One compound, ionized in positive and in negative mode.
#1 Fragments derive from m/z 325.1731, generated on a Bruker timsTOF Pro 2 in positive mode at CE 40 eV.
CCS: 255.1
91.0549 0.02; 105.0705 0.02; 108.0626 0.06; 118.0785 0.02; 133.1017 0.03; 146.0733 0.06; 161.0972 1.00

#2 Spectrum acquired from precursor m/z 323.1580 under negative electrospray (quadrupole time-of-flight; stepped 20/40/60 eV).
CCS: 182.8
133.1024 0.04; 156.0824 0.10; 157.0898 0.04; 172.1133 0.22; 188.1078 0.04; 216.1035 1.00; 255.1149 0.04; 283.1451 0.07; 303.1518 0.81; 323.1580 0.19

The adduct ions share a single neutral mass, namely 324.1658 from 325.1731 as [M+H]+, 324.1653 from 323.1580 as [M-H]-.
formula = C17H22F2N2O2
fragments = from the [M-H]- precursor, 303.1518 C17H20FN2O2-; 283.1451 C17H19N2O2-; 216.1035 C13H14NO2-; 172.1133 C12H14N-; 156.0824 C11H10N-
smiles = c1(C(C)(C)C)ccc(C(=O)NCC(=O)N2CCC2C(F)F)cc1
